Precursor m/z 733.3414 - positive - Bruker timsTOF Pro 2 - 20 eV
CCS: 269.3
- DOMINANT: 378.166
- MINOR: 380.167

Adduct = [2M+Na]+
Formula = C17H21N7O2
Fragments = 378.166 C17H21N7NaO2+
Rdbe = 11
